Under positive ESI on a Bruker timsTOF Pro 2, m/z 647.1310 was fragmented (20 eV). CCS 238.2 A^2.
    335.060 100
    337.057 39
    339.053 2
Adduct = [2M+Na]+
Formula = C14H17ClN2O2S
Precursor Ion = C28H34Cl2N4NaO4S2+
